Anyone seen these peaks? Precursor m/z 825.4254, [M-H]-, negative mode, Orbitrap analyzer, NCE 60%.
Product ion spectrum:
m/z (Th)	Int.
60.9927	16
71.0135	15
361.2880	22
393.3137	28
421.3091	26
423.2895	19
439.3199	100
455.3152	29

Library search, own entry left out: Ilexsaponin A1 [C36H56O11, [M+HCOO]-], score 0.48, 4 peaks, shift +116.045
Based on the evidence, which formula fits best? C42H66O16
Main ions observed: 455.3152 C29H43O4-, 439.3199 C29H43O3-, 423.2895 C28H39O3-, 421.3091 C29H41O2-, 393.3137 C28H41O-
What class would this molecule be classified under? Triterpenoids
Which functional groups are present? carboxylic acid; ester; alcohol; glycoside
In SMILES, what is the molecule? CC1(C)CCC2(C(=O)OC3OC(COC4OC(CO)C(O)C(O)C4O)C(O)C(O)C3O)CCC3(C)C(=CCC4C5(C)CCC(O)C(C)(C(=O)O)C5CCC43C)C2C1O
